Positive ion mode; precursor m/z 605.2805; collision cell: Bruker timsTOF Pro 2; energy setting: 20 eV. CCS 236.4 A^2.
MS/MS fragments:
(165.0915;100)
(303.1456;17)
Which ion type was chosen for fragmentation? [2M+H]+
Candidate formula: C15H18N4O3
Top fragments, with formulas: 303.1456 C15H19N4O3+; 165.0915 C10H13O2+
Which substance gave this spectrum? 3-[(1R)-1-(2,4-dimethoxyphenyl)ethyl]-1-(pyridazin-3-yl)urea
Compound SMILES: COc1ccc(C(C)NC(=O)Nc2cccnn2)c(OC)c1
